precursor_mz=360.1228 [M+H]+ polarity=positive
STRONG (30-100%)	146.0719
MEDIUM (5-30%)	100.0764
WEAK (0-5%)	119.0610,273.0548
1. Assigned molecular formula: C17H18ClN5O2
2. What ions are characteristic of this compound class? 100.0764 = methylene-morpholinium
3. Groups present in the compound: amide, tertiary amine, benzene ring, morpholine, imidazole, aryl chloride
4. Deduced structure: O=C(Nc1ccc2nc(CN3CCOCC3)[nH]c2c1)c1cc(Cl)c[nH]1
5. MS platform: Bruker timsTOF Pro 2
6. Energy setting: 40 eV
7. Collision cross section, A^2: 196.9
